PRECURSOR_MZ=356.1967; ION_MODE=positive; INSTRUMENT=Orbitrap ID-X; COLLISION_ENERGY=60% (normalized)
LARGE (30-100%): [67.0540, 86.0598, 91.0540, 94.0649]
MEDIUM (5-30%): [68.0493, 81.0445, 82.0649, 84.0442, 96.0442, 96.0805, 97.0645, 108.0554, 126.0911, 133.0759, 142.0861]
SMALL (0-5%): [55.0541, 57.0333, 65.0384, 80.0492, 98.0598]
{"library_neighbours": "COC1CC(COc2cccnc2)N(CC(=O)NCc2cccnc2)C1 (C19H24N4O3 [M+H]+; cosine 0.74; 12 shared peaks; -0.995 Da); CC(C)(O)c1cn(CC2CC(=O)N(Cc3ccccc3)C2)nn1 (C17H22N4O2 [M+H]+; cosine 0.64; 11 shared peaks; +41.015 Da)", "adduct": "[M+H]+", "neutral_mass": "355.1896", "formula": "C20H25N3O3", "fragments": "97.0645 C6H9O+; 94.0649 C6H8N+; 91.0540 C7H7+; 86.0598 C4H8NO+; 67.0540 C5H7+", "smiles": "COC1CC(COc2cccnc2)N(CC(=O)NCc2ccccc2)C1"}
